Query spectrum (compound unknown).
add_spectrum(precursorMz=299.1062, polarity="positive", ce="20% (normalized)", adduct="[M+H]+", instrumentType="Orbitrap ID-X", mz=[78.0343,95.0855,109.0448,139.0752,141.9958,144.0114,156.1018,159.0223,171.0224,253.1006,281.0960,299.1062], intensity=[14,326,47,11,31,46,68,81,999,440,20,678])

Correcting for [M+H]+, the parent compound comes out at 299.1062 - 1.0073 = 298.0989 Da.
formula_candidates=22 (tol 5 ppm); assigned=C13H18N2O4S; error=+0.7 ppm; rdbe=6
Subformula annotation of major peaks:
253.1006 C12H17N2O2S+, loss of formic acid (or H2O + CO) (CH2O2)
171.0224 C6H7N2O2S+, loss of C7H12O2
159.0223 C5H7N2O2S+, loss of C8H12O2
156.1018 C8H14NO2+, loss of C5H5NO2S
144.0114 C5H6NO2S+, loss of C8H13NO2
141.9958 C5H4NO2S+, loss of C8H15NO2
95.0855 C7H11+, loss of C6H8N2O4S
This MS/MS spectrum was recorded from O=C(O)C1CCC(CNS(=O)(=O)c2cccnc2)CC1, which has the formula C13H18N2O4S.
